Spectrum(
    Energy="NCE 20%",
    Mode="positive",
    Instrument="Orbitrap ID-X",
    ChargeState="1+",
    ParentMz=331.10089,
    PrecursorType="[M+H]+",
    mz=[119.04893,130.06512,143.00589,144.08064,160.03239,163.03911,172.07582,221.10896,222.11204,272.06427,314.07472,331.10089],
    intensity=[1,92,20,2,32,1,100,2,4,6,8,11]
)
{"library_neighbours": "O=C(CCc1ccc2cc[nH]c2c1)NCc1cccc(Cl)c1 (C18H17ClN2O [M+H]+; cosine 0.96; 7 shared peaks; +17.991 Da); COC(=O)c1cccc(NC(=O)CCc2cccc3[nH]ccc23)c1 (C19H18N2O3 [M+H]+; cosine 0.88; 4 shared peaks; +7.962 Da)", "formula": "C18H16ClFN2O", "fragments": "314.07472 C18H14ClFNO+; 172.07582 C11H10NO+; 160.03239 C7H8ClFN+; 143.00589 C7H5ClF+; 130.06512 C9H8N+", "groups": "amide; benzene ring; indole; aryl fluoride; aryl chloride", "smiles": "O=C(CCc1ccc2[nH]ccc2c1)NCc1ccc(F)c(Cl)c1", "name": "N-[(3-CHLORO-4-FLUOROPHENYL)METHYL]-3-(1H-INDOL-5-YL)PROPANAMIDE"}
